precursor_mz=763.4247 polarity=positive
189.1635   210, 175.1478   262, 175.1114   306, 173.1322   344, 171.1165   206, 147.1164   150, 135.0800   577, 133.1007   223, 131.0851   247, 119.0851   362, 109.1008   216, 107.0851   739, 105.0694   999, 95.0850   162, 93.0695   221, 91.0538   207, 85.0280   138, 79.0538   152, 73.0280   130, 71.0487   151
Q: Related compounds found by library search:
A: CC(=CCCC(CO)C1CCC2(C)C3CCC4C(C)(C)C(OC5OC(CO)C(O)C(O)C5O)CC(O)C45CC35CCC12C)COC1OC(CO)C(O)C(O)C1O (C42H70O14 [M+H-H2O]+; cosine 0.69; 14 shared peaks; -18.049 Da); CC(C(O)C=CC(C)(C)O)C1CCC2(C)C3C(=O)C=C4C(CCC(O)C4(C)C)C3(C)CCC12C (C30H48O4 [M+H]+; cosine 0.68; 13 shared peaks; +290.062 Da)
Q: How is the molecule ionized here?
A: [M+H]+
Q: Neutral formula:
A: C41H62O13
Q: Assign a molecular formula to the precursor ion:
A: C41H63O13+
Q: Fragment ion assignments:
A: 173.1322 C13H17+; 135.0800 C9H11O+; 119.0851 C9H11+; 107.0851 C8H11+; 105.0694 C8H9+
Q: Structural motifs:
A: ketone, alcohol, glycoside, steroid-type tetracycle
Q: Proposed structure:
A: CC(C)C1=CC(=O)C(C)(C2C(O)CC3(C)C4CC=C5C(CCC(OC6OCC(O)C(O)C6OC6OC(C)C(O)C(O)C6O)C5(C)C)C4(C)C(=O)CC23C)O1
Q: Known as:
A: Picfeltarraenin IA
Q: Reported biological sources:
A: Picria felterrae
Q: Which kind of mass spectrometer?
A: Orbitrap ID-X
Q: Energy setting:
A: 60% (normalized)
